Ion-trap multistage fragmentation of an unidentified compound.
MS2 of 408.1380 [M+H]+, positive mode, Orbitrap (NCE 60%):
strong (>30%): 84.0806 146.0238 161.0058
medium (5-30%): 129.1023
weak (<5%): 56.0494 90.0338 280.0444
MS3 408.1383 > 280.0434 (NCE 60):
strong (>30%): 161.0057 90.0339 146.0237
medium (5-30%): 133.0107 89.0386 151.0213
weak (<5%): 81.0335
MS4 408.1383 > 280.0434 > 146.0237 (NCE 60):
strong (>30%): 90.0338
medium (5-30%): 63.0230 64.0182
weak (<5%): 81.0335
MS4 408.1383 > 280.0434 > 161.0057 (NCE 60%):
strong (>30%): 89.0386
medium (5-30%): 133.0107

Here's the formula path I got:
C22H22N3O3S+ -(C6H12N2O)-> C16H10NO2S+ -(C8H6S)-> C8H4NO2+
C22H22N3O3S+ -(C6H12N2O)-> C16H10NO2S+ -(C7H5NO)-> C9H5OS+
Formula	C22H21N3O3S
Name	ANA-12
Smiles	N(C(=O)c1ccccc1NC(=O)c1cc2ccccc2s1)C1CCCCNC1=O
